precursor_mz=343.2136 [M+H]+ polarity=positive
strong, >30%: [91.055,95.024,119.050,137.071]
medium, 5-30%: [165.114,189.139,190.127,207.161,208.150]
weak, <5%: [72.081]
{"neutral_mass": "342.2056", "formula": "C19H26N4O2", "precursor_ion": "C19H27N4O2+", "smiles": "CCCn1cc(C(=O)NC(C)C(C)NC(=O)c2ccccc2C)cn1", "instrument": "Bruker timsTOF Pro 2", "collision_energy": "40 eV", "ccs": "192.3"}
